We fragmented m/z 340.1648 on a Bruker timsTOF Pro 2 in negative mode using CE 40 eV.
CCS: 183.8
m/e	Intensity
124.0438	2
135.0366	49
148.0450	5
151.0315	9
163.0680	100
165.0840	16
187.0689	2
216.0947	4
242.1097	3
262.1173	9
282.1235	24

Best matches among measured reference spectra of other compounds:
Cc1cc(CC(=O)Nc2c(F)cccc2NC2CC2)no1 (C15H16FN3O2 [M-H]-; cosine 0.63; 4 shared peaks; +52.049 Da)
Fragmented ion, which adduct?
[M-H]-
Which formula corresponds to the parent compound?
C17H22F3N3O
For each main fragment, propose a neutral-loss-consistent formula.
282.1235 C14H15F3N3-; 242.1097 C14H13FN3-; 216.0947 C12H11FN3-; 165.0840 C6H11F2N2O-; 163.0680 C9H8FN2-; 151.0315 C7H4FN2O-; 135.0366 C7H4FN2-
Resolved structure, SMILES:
O=C(Nc1ccc(F)cc1NC1CC1)C1CCN(CC(F)F)CC1
